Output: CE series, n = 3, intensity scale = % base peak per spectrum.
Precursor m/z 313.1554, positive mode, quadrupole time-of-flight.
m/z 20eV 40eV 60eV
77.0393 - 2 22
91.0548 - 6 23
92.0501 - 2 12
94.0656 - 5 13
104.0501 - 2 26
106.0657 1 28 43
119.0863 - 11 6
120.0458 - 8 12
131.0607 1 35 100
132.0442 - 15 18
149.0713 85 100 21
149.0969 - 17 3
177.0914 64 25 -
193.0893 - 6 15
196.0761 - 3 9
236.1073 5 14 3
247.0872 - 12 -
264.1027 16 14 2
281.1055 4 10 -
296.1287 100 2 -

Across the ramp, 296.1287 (C18H18NO3+) is the base peak at the low end and 131.0607 (C8H7N2+) at the high end.
ADDUCT	[M+H]+
FRAGMENTS	296.1287 C18H18NO3+, 264.1027 C17H14NO2+, 247.0872 C16H11N2O+, 236.1073 C16H14NO+, 193.0893 C14H11N+, 177.0914 C11H13O2+, 149.0969 C10H13O+, 149.0713 C8H9N2O+
FORMULA	C18H20N2O3
SMILES	COc1cc(CNc2cccc(C(N)=O)c2)c2c(c1)CC(C)O2
NAME	3-{[(5-methoxy-2-methyl-2,3-dihydro-1-benzofuran-7-yl)methyl]amino}benzamide
